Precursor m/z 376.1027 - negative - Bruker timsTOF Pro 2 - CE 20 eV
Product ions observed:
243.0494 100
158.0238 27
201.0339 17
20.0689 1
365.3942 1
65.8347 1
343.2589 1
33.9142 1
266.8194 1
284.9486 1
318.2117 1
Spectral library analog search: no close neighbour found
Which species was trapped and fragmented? [M-H]-
Possible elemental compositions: C17H14F3N5O2 (0.0 ppm), C14H27Cl2FNO3P (+2.7 ppm), C14H30Cl2NO2PS (-3.2 ppm), C13H21FN5O3PS (+3.5 ppm); 116 CHNOPSFCl formulas within 10 ppm
Deduce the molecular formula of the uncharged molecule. C17H14F3N5O2
Which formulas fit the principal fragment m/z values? 243.0494 C9H6F3N4O-
Resolved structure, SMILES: c1(OC)ccc(-n2ncc(C(=O)Nc3cccc(C)c3)c2C(F)(F)F)nn1
